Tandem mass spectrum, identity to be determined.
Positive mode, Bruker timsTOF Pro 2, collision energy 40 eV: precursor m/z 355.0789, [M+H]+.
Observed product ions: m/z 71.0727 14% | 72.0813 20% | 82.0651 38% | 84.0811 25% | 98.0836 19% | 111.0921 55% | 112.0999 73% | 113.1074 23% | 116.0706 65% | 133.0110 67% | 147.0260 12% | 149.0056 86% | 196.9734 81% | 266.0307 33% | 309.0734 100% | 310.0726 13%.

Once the [M+H]+ adduct is accounted for, M = 355.0789 - 1.0073 = 354.0716 Da.
Of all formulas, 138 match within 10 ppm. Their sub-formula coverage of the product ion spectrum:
C14H18Cl2F2N2O2 +0.8 ppm, 100%
C13H12F2N6O2S +1.6 ppm, 100%
C15H18N2O4S2 +2.3 ppm, 100%
C12H14ClF3N4O3 +2.7 ppm, 100%
Parsimony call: C15H18N2O4S2 (+2.3 ppm, RDBE 8) beats C14H18Cl2F2N2O2, which covers the fragments equally but needs more heteroatom kinds.
Here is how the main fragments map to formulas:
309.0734 C14H17N2O2S2+, loss of formic acid (or H2O + CO) (CH2O2)
196.9734 C8H5O2S2+, loss of C7H14N2O2
133.0110 C8H5S+, loss of C7H14N2O4S
116.0706 C5H10NO2+, loss of C10H9NO2S2
112.0999 C6H12N2+, loss of C9H7O4S2
111.0921 C6H11N2+, loss of C9H8O4S2
82.0651 C5H8N+, loss of C10H11NO4S2
Parts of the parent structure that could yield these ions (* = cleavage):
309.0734 *CN1CCCN(S(=O)(=O)c2csc3ccccc23)CC1
196.9734 *S(=O)(=O)c1csc2ccccc12
133.0110 *c1csc2ccccc12
112.0999 *CN1CCCN(*)CC1
The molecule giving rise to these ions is O=C(O)CN1CCCN(S(=O)(=O)c2csc3ccccc23)CC1 (C15H18N2O4S2).
